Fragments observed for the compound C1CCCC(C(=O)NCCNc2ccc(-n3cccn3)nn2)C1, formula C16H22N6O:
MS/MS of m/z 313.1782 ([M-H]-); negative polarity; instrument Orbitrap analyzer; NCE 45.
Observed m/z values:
160.062 | 100
203.104 | 30
126.092 | 23
67.030 | 8
186.077 | 4
41.998 | 2
